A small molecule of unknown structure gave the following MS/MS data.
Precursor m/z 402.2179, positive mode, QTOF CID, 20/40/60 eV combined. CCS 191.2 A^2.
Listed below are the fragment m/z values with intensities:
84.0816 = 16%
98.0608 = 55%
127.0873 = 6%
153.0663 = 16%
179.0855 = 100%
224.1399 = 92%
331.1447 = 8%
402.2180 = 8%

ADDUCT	[M+H]+
NEUTRAL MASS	401.2097
PRECURSOR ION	C17H32N5O4S+
FRAGMENTS	331.1447 C13H23N4O4S+, 224.1399 C11H18N3O2+, 153.0663 C7H9N2O2+, 127.0873 C6H11N2O+, 98.0608 C5H8NO+, 84.0816 C5H10N+
NEUTRAL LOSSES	C4H9N (pyrrolidine) to 331.1447
DIAGNOSTIC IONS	84.0816 = tetrahydropyridinium (piperidine type)
FORMULA	C17H31N5O4S
RDBE	5
GROUPS	sulfonamide; urea; piperidine; pyrrolidine
SMILES	CS(=O)(=O)NC1CCCN(C(=O)NC2CCCN(C(=O)N3CCCC3)C2)C1
